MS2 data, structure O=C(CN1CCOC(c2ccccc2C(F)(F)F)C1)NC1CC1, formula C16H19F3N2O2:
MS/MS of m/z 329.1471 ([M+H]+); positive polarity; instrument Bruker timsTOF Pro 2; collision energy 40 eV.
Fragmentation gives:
<peaks>
148.0565 <16>
153.0511 <6>
159.0426 <8>
180.0624 <8>
198.0525 <9>
200.0692 <13>
214.0845 <70>
244.0950 <100>
</peaks>
CCS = 174.2
